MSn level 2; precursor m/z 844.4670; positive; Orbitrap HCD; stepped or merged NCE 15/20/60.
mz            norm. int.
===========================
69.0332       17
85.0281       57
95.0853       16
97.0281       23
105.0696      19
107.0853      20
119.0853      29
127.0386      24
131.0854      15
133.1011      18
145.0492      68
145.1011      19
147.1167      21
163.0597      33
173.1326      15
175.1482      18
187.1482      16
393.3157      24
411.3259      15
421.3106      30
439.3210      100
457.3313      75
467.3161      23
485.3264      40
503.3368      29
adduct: [M+NH4]+
formula: C42H66O16
precursor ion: C42H70NO16+
class: Lipids and lipid-like molecules > Prenol lipids > Terpene glycosides
smiles: CC1CCC2(C(=O)OC3OC(COC4OC(CO)C(O)C(O)C4O)C(O)C(O)C3O)CCC3(C)C(=CCC4C5(C)CCC(O)C(C)(C(=O)O)C5CCC43C)C2C1(C)O
